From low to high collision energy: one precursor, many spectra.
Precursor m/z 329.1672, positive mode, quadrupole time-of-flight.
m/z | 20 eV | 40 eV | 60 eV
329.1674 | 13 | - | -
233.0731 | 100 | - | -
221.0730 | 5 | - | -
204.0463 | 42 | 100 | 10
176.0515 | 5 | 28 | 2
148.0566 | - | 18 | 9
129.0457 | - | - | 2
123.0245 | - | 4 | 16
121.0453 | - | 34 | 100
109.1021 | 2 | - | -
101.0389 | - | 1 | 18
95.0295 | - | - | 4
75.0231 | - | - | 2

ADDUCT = [M+H]+
FORMULA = C19H21FN2O2
SMILES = CC1(C)CN(C(=O)Cc2coc(-c3ccc(F)cc3)n2)C1C1CC1
NAME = 1-(2-cyclopropyl-3,3-dimethylazetidin-1-yl)-2-[2-(4-fluorophenyl)-1,3-oxazol-4-yl]ethan-1-one
